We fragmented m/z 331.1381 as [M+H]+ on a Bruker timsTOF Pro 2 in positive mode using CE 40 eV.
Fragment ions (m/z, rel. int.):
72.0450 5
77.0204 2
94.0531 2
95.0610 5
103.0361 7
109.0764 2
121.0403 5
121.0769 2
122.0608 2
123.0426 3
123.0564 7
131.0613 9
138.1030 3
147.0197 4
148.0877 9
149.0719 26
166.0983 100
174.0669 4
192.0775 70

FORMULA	C14H17F3N4O2
SMILES	CN(C)C(=O)c1ccnc(NC(=O)NCC2CC2C(F)(F)F)c1
